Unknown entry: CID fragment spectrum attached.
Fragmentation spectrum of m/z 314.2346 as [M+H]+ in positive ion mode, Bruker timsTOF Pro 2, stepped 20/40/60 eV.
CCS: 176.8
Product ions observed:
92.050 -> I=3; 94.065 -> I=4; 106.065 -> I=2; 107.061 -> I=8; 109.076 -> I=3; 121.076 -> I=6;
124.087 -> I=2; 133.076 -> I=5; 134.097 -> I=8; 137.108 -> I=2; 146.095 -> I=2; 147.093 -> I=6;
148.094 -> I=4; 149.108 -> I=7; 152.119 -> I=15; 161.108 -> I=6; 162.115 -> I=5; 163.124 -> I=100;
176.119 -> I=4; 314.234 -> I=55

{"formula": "C18H27N5", "smiles": "CCC(NCc1ccc(N2CCCC2)nc1)c1cnn(CC)c1", "name": "[1-(1-ethyl-1H-pyrazol-4-yl)propyl]({[6-(pyrrolidin-1-yl)pyridin-3-yl]methyl})amine"}
